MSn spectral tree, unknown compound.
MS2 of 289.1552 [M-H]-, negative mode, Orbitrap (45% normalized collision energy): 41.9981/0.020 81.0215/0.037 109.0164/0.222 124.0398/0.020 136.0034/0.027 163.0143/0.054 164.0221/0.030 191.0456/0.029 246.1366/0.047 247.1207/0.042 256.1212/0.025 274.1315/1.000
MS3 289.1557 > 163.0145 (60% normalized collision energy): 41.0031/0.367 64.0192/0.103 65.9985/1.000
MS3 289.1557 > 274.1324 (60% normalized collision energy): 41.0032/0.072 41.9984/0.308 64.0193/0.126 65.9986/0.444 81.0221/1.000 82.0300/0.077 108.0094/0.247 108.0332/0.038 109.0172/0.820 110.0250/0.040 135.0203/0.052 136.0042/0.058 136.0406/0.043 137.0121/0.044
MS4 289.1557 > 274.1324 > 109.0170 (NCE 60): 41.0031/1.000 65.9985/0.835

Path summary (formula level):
C16H21N2O3- -(C9H18)-> C7H3N2O3-
C16H21N2O3- -(CH3)-> C15H18N2O3- -(C10H15NO)-> C5H3NO2-
{"formula": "C16H22N2O3", "smiles": "c1(C(=O)NC2CC2C2CCCCC2)cc(=O)c(OC)c[nH]1"}
